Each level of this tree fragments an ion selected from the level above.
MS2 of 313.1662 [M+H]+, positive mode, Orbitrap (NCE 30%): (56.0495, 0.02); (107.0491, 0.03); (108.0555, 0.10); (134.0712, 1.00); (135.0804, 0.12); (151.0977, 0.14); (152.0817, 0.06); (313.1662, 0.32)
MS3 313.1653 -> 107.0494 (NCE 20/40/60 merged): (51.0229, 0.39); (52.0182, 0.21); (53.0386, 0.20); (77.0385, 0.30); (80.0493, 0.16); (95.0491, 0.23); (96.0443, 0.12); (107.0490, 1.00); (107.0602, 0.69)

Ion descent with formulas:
C17H21N4O2+ -(C10H14N4O)-> C7H7O+
Deduce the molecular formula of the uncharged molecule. C17H20N4O2. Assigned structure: CCOc1ccc(CC(=O)NC2CN(c3cnccn3)C2)cc1.
